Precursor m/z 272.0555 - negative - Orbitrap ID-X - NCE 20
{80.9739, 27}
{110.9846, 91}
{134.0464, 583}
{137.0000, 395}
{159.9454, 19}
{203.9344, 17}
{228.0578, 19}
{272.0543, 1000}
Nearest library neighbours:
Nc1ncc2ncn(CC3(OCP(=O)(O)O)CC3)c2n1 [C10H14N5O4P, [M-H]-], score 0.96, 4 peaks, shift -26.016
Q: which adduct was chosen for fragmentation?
[M-H]-
Neutral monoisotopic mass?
273.0627
Formula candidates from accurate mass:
C8H12N5O4P (+0.3 ppm), C15H12FNOS (+1.5 ppm), C8H20NO3PS2 (+2.0 ppm), C6H13ClFN5O4 (-4.5 ppm), C8H16ClNO7 (+4.6 ppm); 13 CHNOPSFCl formulas within 5 ppm
What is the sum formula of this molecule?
C8H12N5O4P
Which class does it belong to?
Purines and purine derivatives
Which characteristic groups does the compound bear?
imidazole; pyrimidine
Compound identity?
Adefovir
Proposed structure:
Nc1ncnc2c1ncn2CCOCP(=O)(O)O
